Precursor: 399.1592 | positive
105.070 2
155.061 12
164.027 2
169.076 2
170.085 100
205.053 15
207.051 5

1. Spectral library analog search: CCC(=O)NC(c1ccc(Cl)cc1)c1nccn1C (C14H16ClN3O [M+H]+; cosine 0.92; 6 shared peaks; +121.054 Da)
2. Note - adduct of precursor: [M+H]+
3. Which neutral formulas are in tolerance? C13H21F3N6O5 (-1.6 ppm), C21H23ClN4O2 (+2.4 ppm), C18H27ClN4O2S (-6.0 ppm); 135 CHNOPSFCl formulas within 10 ppm
4. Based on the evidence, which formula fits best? C21H23ClN4O2
5. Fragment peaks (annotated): 205.053 C11H10ClN2+; 170.085 C11H10N2+; 155.061 C10H7N2+
6. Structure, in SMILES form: COCc1ccccc1CNC(=O)NC(c1ccc(Cl)cc1)c1nccn1C
7. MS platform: Bruker timsTOF Pro 2
8. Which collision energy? 60 eV
9. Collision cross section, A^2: 189.6
